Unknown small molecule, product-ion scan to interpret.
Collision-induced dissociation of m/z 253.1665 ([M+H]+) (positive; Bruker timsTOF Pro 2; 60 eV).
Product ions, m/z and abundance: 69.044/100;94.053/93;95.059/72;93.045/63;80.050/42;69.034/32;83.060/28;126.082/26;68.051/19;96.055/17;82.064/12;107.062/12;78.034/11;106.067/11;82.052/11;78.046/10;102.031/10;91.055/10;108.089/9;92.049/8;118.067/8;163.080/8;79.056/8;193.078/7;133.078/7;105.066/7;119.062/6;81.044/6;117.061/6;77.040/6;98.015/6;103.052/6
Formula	C12H20N4O2
Smiles	CCOC1CC(NC2COCC2n2ccnn2)C1
